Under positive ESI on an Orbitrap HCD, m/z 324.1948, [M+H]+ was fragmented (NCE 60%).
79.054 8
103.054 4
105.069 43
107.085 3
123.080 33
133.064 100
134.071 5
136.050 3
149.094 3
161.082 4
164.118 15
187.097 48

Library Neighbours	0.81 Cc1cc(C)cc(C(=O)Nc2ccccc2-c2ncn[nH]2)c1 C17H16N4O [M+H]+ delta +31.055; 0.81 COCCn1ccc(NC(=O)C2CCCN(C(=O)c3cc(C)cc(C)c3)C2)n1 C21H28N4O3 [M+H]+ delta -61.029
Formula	C21H25NO2
Fragments	187.097 C12H13NO+, 133.064 C9H9O+, 105.069 C8H9+, 103.054 C8H7+, 79.054 C6H7+
Smiles	Cc1cc(C)cc(C(=O)NCC2(c3ccccc3)CCOCC2)c1
